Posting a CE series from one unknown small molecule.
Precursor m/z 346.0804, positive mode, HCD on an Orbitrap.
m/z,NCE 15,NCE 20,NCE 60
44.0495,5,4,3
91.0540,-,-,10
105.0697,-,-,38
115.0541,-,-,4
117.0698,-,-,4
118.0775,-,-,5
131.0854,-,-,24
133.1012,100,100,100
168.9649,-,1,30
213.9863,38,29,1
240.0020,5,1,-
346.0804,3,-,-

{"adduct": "[M+H]+", "fragments": "213.9863 C8H9BrNO+, 168.9649 C7H6Br+, 133.1012 C10H13+, 131.0854 C10H11+, 105.0697 C8H9+, 91.0540 C7H7+", "formula": "C18H20BrNO", "smiles": "Cc1ccc(C)c(C(C)NC(=O)Cc2ccc(Br)cc2)c1"}
